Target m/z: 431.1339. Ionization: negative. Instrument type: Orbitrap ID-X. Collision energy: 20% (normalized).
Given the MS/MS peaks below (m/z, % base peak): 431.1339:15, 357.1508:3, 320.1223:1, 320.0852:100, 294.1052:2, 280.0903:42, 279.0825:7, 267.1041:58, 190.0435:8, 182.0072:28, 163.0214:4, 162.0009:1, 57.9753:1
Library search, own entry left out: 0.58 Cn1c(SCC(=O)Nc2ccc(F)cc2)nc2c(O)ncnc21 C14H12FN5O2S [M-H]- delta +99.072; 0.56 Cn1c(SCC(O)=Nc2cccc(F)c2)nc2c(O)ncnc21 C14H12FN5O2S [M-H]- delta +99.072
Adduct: [M-H]-
Elemental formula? C24H21FN4OS
Peak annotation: 320.0852 C18H14N3OS-; 280.0903 C16H14N3S-
Which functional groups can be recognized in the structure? amide; thioether; benzene ring; aryl fluoride
Can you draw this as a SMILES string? O=C(CSc1nnc(Cc2ccccc2)n1Cc1ccccc1)Nc1ccc(F)cc1
